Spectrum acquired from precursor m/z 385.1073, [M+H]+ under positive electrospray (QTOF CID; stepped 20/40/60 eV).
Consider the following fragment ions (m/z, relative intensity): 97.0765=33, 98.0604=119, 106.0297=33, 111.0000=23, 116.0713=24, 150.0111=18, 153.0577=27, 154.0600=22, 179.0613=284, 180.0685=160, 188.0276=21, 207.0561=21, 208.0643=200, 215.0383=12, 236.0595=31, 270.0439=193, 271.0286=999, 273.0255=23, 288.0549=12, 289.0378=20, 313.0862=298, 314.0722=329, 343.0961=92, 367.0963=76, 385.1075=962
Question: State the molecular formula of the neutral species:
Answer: C19H17ClN4O3
Question: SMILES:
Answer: O=C1CCN(C(=O)c2cc(-c3ccco3)n(-c3ccc(Cl)cc3)n2)CCN1
